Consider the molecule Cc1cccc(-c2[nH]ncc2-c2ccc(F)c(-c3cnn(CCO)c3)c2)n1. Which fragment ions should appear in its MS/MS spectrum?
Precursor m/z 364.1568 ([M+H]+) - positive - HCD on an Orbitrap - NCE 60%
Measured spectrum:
[92.049, 58] / [94.065, 49] / [110.060, 65] / [133.076, 52] / [225.095, 82] / [249.095, 53] / [272.119, 55] / [292.124, 63] / [304.125, 100] / [320.131, 65] / [332.132, 61] / [364.157, 49]
